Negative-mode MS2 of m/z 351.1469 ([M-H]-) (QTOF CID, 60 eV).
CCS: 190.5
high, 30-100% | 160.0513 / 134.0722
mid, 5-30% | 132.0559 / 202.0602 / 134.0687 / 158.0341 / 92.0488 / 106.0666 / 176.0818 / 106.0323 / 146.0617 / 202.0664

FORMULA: C19H20N4O3
FRAGMENTS: 176.0818 C9H10N3O-; 160.0513 C8H6N3O-; 146.0617 C9H8NO-; 134.0722 C7H8N3-; 132.0559 C7H6N3-; 106.0666 C7H8N-
RDBE: 12
SMILES: CC(=O)Nc1ccc(C)c(C(=O)Nc2[nH]nc(-c3ccc(C)o3)c2C)c1
